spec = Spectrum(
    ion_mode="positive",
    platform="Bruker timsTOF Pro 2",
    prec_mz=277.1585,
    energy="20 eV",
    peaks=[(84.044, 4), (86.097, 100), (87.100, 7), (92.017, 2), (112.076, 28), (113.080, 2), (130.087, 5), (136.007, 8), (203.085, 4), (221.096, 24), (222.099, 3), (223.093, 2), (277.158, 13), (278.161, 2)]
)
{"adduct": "[M+H]+", "neutral_mass": "276.1508", "precursor_ion": "C12H25N2O3S+", "fragments": "221.096 C8H17N2O3S+, 203.085 C8H15N2O2S+, 136.007 C3H6NO3S+, 112.076 C6H10NO+, 86.097 C5H12N+, 84.044 C4H6NO+", "neutral_losses": "C4H8 (butene) to 221.096", "formula": "C12H24N2O3S", "rdbe": "2", "groups": "urea", "smiles": "CC(C)(C)S(=O)(=O)CCNC(=O)N(CC)C1CC1"}
